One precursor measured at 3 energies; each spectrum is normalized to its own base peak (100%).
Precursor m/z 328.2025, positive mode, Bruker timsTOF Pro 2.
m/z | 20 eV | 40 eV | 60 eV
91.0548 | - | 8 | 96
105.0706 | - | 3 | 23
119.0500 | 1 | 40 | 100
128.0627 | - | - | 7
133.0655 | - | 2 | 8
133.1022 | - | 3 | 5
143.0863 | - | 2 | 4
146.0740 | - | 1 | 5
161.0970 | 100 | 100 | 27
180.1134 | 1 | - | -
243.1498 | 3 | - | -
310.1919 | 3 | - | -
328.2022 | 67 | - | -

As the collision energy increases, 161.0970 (C11H13O+) gives way to 119.0500 (C8H7O+) as the dominant ion.
- Which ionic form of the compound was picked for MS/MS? [M+H]+
- Peak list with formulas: 161.0970 C11H13O+; 119.0500 C8H7O+; 105.0706 C8H9+; 91.0548 C7H7+
- Give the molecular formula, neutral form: C19H25N3O2
- Give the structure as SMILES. C1CC(NCc2cccc3c2OC(C)(C)C3)C(c2nccn2C)O1
